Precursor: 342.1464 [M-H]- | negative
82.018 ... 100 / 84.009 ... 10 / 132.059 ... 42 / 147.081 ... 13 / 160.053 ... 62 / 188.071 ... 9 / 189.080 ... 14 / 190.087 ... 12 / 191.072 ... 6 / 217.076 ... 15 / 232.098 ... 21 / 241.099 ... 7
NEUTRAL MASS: 343.1532
CANDIDATE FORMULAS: C18H21N3O4 (+1.4 ppm), C14H25F3NO3P (+3.7 ppm), C12H30N3O2PS2 (+5.7 ppm), C14H27ClFNO5 (-7.3 ppm), C11H26N3O7P (+8.3 ppm); 52 CHNOPSFCl formulas within 10 ppm
FORMULA: C18H21N3O4
PRECURSOR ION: C18H20N3O4-
SMILES: COc1ccc(C(=O)NC2COCC2Oc2cn[nH]c2)cc1C1CC1
INSTRUMENT: Bruker timsTOF Pro 2
COLLISION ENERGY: 40 eV
CCS: 185.8
